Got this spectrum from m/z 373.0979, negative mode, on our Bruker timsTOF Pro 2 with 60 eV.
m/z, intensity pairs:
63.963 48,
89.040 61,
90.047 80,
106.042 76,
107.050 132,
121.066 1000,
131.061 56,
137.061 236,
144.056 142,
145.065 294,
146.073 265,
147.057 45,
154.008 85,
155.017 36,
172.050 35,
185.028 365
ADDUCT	[M-H]-
FORMULA	C17H18N4O4S
SMILES	COCc1cccc(S(=O)(=O)Nc2cccc(-n3cn[nH]c3=O)c2C)c1
